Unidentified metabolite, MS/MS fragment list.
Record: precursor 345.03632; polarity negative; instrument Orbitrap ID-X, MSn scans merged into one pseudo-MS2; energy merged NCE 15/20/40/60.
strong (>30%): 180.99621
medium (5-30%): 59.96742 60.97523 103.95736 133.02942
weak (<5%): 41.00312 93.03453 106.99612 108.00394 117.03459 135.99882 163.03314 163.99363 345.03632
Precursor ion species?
[M-H]-
Calculate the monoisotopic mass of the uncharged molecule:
346.0446
Single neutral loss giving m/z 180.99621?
C8H8N2S
Give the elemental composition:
C16H14N2O3S2
Which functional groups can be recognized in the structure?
amide; sulfone; benzene ring; thiazole
Tentative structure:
Cc1nc2cc(NC(=O)c3ccccc3S(C)(=O)=O)ccc2s1
